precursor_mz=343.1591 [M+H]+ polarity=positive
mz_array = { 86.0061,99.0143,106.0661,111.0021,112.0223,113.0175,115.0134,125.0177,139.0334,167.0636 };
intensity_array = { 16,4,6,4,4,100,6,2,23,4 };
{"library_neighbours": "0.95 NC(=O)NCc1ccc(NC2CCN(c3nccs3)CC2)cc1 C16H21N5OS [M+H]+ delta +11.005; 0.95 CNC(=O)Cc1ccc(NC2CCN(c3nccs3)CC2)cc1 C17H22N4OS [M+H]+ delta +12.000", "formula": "C18H22N4OS", "precursor_ion": "C18H23N4OS+", "smiles": "C1CC(NC2CCN(c3ccccc3)C2=O)CCN1c1nccs1", "instrument": "Bruker timsTOF Pro 2", "collision_energy": "60 eV", "ccs": "177.7"}
